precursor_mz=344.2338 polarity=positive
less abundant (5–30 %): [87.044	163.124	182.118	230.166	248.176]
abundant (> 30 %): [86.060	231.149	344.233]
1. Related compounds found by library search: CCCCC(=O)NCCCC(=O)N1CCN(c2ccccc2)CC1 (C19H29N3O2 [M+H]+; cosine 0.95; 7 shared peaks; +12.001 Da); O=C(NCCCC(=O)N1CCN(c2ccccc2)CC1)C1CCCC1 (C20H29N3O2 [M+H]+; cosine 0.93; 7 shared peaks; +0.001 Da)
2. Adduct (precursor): [M+H]+
3. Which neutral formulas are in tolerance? C13H29N9S (-0.4 ppm), C20H29N3O2 (+1.6 ppm), C12H30FN5O5 (+10.0 ppm); 21 CHNOPSFCl formulas within 10 ppm
4. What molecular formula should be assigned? C20H29N3O2
5. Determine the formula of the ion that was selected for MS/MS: C20H30N3O2+
6. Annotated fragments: 231.149 C14H19N2O+; 163.124 C10H15N2+; 86.060 C4H8NO+
7. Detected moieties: amide; aniline nitrogen; benzene ring; piperazine
8. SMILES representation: O=C(CC1CCC1)NCCCC(=O)N1CCN(c2ccccc2)CC1
9. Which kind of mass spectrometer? Bruker timsTOF Pro 2
10. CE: 20 eV
11. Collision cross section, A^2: 185.1
